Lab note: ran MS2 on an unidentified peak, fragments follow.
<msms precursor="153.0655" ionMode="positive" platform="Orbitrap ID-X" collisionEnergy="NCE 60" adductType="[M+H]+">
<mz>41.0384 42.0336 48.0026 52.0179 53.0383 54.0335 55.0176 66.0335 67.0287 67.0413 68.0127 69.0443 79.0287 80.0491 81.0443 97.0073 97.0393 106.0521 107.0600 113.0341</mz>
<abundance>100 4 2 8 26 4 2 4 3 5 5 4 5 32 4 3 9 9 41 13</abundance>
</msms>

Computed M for [M+H]+: 153.0655 - 1.0073 = 152.0582
A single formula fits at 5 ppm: C7H8N2O2 (-2.3 ppm; RDBE 5).
Annotated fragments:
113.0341 C4H5N2O2+, loss of C3H4
107.0600 C6H7N2+, loss of formic acid (or H2O + CO) (CH2O2)
106.0521 C6H6N2+, loss of CH3O2
97.0393 C4H5N2O+, loss of C3H4O
81.0443 C4H5N2+, loss of C3H4O2
79.0287 C4H3N2+, loss of C3H6O2
66.0335 C4H4N+, loss of C3H5NO2
52.0179 C3H2N+, loss of C4H7NO2
41.0384 C3H5+, loss of C4H4N2O2
Fragment-to-structure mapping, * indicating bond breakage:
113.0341 *n1ccnc1C(=O)O
107.0600 *c1nccn1CC=C
106.0521 *c1nccn1CC=C
97.0393 *C(=O)c1nccn1*
The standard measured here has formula C7H8N2O2 and structure O=C(O)c1nccn1CC=C.
